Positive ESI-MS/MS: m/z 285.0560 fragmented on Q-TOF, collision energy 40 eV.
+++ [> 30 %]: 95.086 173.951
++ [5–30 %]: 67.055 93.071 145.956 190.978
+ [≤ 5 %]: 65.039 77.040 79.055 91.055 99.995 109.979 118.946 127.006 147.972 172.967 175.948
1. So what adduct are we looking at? [M+H-H2O]+
2. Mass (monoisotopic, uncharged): 302.0589
3. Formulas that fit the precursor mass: C13H16Cl2N2O2 (+1.3 ppm), C9H9ClF2N8 (-4.6 ppm), C10H16ClFO7 (+8.0 ppm); 67 CHNOPSFCl formulas within 10 ppm
4. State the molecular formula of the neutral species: C13H16Cl2N2O2
5. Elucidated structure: O=C(NCC1(O)CCCCC1)c1c(Cl)cncc1Cl
